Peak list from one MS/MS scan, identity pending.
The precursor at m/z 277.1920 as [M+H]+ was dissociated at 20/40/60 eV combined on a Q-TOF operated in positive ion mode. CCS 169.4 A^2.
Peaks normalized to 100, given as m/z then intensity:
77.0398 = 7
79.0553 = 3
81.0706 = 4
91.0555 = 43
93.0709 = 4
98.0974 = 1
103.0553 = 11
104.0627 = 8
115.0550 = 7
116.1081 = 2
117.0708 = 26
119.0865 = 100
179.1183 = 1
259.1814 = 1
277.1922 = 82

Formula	C16H24N2O2
Smiles	c1cccc(CC)c1CNC(=O)NC1CCC(O)CC1
Name	3-[(2-ethylphenyl)methyl]-1-(4-hydroxycyclohexyl)urea
